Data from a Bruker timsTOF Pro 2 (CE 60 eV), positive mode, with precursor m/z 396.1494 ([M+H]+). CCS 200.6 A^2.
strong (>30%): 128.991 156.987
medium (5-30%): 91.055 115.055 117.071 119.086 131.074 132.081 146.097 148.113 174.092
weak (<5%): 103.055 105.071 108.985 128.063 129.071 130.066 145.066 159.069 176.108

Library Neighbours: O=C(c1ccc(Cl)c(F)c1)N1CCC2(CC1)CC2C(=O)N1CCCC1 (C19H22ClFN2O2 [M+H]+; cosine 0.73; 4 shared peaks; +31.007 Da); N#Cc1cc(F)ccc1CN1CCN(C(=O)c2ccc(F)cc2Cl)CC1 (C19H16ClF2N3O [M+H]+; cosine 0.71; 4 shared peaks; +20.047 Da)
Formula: C19H23ClFN3O3
Fragments: 156.987 C7H3ClFO+, 132.081 C9H10N+, 128.991 C6H3ClF+
Rdbe: 9
Smiles: CNC(=O)C12CC(CNC(=O)c3cc(F)cc(Cl)c3)(C1)OC21CCNCC1
